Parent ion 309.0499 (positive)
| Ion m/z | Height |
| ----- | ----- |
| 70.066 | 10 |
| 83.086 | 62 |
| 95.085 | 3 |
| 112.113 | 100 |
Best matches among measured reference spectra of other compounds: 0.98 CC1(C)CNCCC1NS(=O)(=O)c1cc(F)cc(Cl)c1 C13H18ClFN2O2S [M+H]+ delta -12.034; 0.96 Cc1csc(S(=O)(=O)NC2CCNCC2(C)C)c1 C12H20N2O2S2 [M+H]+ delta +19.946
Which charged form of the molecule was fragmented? [M+H]+
Monoisotopic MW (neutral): 308.0420
Possible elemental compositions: C9H11ClF2N6S (+1.2 ppm), C11H17ClN2O2S2 (+2.0 ppm), C8H17FO7S2 (+8.6 ppm); 85 CHNOPSFCl formulas within 10 ppm
Which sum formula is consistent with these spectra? C11H17ClN2O2S2
State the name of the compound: 3-chloro-N-(3,3-dimethylpiperidin-4-yl)thiophene-2-sulfonamide
Output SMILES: CC1(C)CNCCC1NS(=O)(=O)c1sccc1Cl
Which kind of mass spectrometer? Bruker timsTOF Pro 2
CE: 40 eV
Collision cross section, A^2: 165.9
